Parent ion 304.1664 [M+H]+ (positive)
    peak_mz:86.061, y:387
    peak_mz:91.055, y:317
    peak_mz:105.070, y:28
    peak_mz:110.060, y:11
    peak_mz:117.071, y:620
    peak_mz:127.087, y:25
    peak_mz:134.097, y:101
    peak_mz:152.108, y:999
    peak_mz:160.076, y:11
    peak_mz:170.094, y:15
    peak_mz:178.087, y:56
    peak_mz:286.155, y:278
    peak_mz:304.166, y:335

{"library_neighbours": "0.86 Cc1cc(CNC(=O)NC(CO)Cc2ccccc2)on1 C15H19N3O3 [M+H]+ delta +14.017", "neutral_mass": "303.1583", "formula": "C16H21N3O3", "precursor_ion": "C16H22N3O3+", "fragments": "286.155 C16H20N3O2+; 152.108 C9H14NO+; 117.071 C9H9+; 91.055 C7H7+; 86.061 C4H8NO+", "diagnostic_ions": "91.055 = benzyl/tropylium", "smiles": "CCc1onc(C)c1NC(=O)NC(CO)Cc1ccccc1", "instrument": "Bruker timsTOF Pro 2", "collision_energy": "20 eV", "ccs": "166.4"}
